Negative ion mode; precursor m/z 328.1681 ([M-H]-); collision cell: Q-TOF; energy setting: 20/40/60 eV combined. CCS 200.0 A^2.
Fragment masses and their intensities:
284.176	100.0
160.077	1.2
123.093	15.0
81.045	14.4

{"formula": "C18H23N3O3", "name": "2-{[5-methyl-1-(propan-2-yl)-1H-pyrazol-4-yl]formamido}-2-phenylbutanoic acid", "smiles": "c1ccccc1C(CC)(NC(=O)c1cnn(C(C)C)c1C)C(=O)O"}
